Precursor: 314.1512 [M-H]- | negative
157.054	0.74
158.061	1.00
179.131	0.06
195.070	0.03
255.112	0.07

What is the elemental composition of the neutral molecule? C17H21N3O3. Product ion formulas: 255.112 C15H15N2O2-; 195.070 C13H9NO-; 158.061 C10H8NO-; 157.054 C10H7NO-. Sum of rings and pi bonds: 9. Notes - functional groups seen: amide, alcohol, tertiary amine, benzene ring, pyridine, piperidine. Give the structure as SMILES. NC(=O)CC1(O)CCCN(Cc2cc3ccccc3[nH]c2=O)C1. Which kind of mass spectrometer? Bruker timsTOF Pro 2. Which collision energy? 40 eV. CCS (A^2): 174.0.
